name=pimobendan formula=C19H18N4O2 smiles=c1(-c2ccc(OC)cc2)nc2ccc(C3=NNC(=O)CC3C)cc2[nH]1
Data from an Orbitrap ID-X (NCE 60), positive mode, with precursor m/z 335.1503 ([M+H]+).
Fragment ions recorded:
# mz	Relative intensity	label
207.079	0.048
224.095	0.300	C14H12N2O+
235.074	0.032
249.103	0.258
250.098	0.326	C15H12N3O+
263.118	0.128	C17H15N2O+
277.109	0.023	C16H13N4O+
291.125	0.192	C17H15N4O+
292.133	0.210
304.097	0.023	C17H12N4O2+
319.120	1.000	C18H15N4O2+
320.128	0.104	C18H16N4O2+
335.151	0.138	C19H19N4O2+
